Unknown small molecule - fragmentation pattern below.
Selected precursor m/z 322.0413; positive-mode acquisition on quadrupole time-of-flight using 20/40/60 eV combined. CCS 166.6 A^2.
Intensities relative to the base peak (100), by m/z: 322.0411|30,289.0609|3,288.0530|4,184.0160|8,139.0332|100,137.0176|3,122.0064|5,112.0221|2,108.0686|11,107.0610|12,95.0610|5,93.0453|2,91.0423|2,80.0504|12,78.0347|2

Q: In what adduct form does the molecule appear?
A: [M+H]+
Q: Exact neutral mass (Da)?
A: 321.0330
Q: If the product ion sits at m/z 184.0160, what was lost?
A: C6H6N2S
Q: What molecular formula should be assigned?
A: C10H10F3N5S2
Q: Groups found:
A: thioether; pyridine; trifluoromethyl
Q: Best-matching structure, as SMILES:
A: C(Sc1nnc(NCC(F)(F)F)s1)c1cccc(N)n1
